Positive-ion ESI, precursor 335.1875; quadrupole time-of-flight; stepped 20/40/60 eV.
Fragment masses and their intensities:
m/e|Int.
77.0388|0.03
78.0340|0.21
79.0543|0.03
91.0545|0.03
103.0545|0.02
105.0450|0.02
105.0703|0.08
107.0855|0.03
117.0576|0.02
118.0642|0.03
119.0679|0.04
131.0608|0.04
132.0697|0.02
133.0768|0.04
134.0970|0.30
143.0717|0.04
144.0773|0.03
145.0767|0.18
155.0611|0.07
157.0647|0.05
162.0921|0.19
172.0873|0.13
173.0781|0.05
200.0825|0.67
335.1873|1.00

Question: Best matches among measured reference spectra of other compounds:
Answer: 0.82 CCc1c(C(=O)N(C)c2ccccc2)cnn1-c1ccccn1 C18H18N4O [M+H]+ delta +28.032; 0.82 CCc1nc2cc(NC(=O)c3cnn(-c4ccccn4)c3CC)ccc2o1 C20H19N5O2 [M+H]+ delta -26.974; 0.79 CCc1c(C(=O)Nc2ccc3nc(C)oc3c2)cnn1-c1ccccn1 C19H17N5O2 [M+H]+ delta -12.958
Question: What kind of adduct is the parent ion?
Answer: [M+H]+
Question: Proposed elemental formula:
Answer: C20H22N4O
Question: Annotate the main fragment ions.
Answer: 200.0825 C11H10N3O+, 134.0970 C9H12N+, 78.0340 C5H4N+
Question: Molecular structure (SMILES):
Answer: CCc1c(C(=O)N(C)c2ccc(C)cc2C)cnn1-c1ccccn1
